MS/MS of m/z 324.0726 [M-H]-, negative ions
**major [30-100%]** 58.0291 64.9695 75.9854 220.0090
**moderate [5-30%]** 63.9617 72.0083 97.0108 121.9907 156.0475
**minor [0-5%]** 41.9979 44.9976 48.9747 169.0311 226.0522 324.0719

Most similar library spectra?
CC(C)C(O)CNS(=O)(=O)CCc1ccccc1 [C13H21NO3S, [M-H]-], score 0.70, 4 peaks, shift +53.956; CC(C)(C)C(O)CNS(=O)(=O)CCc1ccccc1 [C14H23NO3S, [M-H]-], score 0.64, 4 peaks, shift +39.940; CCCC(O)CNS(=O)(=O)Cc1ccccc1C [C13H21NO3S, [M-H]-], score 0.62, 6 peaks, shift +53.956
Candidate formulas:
C12H17F2NO5S (+1.0 ppm), C15H14ClF2N3O (+1.6 ppm), C15H19NO3S2 (-2.3 ppm), C9H16ClN5O6 (+3.0 ppm); 29 CHNOPSFCl formulas within 5 ppm
So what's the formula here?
C15H19NO3S2
Write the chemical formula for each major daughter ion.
156.0475 C7H10NOS-; 121.9907 C2H4NO3S-; 97.0108 C5H5S-; 75.9854 CH2NOS-; 64.9695 HO2S-; 63.9617 O2S-; 58.0291 C2H4NO-
Key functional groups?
alcohol; sulfonamide; benzene ring; thiophene
Predicted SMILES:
C(CS(=O)(=O)NCC(O)c1sccc1C)c1ccccc1
Instrument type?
Orbitrap ID-X
Which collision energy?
20% (normalized)
